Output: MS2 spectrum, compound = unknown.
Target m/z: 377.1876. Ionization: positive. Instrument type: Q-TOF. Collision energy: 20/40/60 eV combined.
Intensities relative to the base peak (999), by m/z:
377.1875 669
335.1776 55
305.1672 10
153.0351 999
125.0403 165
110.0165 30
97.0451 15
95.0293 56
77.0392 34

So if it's [M+H]+, the molecule itself is 377.1876 - 1.0073 = 376.1803 Da.
Mass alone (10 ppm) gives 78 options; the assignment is C20H25FN2O4, error +1.3 ppm, RDBE 9.
Interpretation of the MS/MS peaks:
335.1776 C18H24FN2O3+, loss of ketene (C2H2O)
153.0351 C8H6FO2+, loss of C12H20N2O2
125.0403 C7H6FO+, loss of C13H20N2O3
95.0293 C6H4F+, loss of C14H22N2O4
Annotation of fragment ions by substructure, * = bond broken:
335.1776 *N1CC2(CCN(C(=O)c3ccc(F)c(OC)c3)CC2)C2COCC21
153.0351 *C(=O)c1ccc(F)c(OC)c1
125.0403 *c1ccc(F)c(OC)c1
95.0293 *c1ccc(F)c(*)c1
What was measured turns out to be COc1cc(C(=O)N2CCC3(CC2)CN(C(C)=O)C2COCC23)ccc1F, i.e. C20H25FN2O4.
